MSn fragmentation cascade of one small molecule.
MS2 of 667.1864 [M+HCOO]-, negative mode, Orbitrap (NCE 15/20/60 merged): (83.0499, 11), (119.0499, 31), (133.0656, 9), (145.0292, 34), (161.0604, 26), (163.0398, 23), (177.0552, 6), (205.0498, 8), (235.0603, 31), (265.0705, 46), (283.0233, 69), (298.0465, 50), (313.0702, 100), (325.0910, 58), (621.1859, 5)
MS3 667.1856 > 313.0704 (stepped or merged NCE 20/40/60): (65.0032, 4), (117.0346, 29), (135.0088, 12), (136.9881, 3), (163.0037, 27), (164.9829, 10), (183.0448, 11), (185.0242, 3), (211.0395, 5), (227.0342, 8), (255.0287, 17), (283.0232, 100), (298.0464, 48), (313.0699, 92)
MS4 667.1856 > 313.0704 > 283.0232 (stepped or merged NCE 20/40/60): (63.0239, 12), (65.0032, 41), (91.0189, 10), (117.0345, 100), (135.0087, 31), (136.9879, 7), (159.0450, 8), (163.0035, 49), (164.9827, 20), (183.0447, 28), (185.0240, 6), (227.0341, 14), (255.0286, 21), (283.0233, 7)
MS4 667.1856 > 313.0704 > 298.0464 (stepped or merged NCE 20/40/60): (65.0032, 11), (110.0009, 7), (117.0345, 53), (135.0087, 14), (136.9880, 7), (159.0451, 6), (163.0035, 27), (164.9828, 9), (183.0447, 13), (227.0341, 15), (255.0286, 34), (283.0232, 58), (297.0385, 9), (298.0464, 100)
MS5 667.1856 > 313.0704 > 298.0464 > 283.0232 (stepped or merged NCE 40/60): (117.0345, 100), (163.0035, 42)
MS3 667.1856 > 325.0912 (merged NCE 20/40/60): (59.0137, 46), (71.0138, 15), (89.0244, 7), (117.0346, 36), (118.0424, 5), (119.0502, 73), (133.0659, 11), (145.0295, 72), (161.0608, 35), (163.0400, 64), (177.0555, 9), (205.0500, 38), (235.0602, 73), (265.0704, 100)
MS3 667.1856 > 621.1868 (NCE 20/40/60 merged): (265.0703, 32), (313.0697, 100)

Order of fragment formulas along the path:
C30H35O17- -(C13H22O11)-> C17H13O6- -(C2H6)-> C15H7O6-
C30H35O17- -(C13H22O11)-> C17H13O6- -(CH3)-> C16H10O6- -(CH3)-> C15H7O6-
C30H35O17- -(C15H18O9)-> C15H17O8-
C30H35O17- -(CH2O2)-> C29H33O15-
{"formula": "C29H34O15", "class": "Flavonoid glycosides", "smiles": "COc1ccc(-c2cc(=O)c3c(O)c(OC)c(OC4OC(CO)C(O)C(O)C4OC4OC(C)C(O)C(O)C4O)cc3o2)cc1"}
